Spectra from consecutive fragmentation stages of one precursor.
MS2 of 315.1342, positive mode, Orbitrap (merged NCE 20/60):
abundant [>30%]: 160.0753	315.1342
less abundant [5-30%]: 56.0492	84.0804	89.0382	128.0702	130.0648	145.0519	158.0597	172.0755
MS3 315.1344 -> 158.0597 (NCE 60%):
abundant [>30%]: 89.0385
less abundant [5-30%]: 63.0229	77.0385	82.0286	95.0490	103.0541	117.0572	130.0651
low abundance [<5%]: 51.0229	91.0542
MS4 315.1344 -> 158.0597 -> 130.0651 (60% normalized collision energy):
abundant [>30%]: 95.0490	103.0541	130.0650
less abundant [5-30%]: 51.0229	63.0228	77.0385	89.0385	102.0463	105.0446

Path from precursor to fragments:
C17H19N2O4+ -(C7H11NO3)-> C10H8NO+ -(CO)-> C9H8N+
Question: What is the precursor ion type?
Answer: [M+H]+
Question: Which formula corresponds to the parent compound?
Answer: C17H18N2O4
Question: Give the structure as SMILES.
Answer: Cn1c(C(=O)N2CCCC(C(=O)O)C2)cc(=O)c2ccccc21
